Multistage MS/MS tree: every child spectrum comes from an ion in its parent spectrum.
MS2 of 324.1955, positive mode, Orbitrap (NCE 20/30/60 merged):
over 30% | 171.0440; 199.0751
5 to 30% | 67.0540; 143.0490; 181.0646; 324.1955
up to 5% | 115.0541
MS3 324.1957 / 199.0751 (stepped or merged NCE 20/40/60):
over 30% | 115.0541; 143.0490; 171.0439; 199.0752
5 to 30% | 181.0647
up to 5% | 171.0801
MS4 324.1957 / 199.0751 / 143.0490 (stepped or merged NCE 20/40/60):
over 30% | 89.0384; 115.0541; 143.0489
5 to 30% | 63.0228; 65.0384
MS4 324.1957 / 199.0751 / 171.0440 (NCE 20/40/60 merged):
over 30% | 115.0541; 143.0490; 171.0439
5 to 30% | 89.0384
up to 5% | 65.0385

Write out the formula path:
C21H26NO2+, minus C8H15N gives C13H11O2+, minus C3H4O gives C10H7O+
C21H26NO2+, minus C8H15N gives C13H11O2+, minus C2H4 gives C11H7O2+
Identify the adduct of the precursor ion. [M+H]+. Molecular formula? C21H25NO2. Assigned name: N-[2-(1-cyclohexen-1-yl)ethyl]-2-ethoxy-1-naphthamide. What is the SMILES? c1cccc2c(C(=O)NCCC3=CCCCC3)c(OCC)ccc12.
